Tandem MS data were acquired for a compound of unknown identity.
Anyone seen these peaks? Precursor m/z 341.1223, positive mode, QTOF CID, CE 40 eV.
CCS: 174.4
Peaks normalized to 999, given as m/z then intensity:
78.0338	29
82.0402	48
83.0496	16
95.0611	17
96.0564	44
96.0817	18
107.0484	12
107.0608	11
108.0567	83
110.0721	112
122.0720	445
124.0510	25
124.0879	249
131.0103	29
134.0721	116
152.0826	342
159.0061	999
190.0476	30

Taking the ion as [M+H]+, the neutral mass is 341.1223 - 1.0073 = 340.1150 Da.
Mass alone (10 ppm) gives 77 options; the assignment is C15H15F3N4O2, error +0.9 ppm, RDBE 9.
Reading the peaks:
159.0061 C7H2F3O+, loss of C8H14N4O
82.0402 C3H4N3+, loss of C12H12F3NO2
Substructures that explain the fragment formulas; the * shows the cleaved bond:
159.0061 *C(=O)c1cc(F)c(F)cc1F
82.0402 *C(*)c1ncn[nH]1
Output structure CN(CC1OCCC1c1ncn[nH]1)C(=O)c1cc(F)c(F)cc1F, formula C15H15F3N4O2.
